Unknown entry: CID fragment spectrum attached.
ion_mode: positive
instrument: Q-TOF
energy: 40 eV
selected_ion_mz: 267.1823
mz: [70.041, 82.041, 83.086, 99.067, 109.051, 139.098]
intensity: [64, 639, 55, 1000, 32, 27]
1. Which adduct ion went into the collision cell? [M+H]+
2. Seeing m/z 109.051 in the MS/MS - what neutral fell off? C9H18O2
3. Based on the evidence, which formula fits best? C13H22N4O2
4. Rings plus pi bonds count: 5
5. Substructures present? amide
6. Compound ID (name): 2-(cyclohexyloxy)-N-[(4H-1,2,4-triazol-3-yl)methyl]butanamide
7. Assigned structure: CCC(OC1CCCCC1)C(=O)NCc1nnc[nH]1
